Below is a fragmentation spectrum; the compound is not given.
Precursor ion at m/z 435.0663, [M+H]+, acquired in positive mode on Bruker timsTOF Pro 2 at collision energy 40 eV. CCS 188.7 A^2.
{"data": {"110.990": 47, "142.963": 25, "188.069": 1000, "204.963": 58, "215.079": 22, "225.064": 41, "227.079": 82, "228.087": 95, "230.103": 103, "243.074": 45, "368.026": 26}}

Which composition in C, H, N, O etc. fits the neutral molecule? C17H17F3N2O4S2
Translate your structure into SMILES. COC(=O)c1sccc1S(=O)(=O)N1CCN(c2cccc(C(F)(F)F)c2)CC1
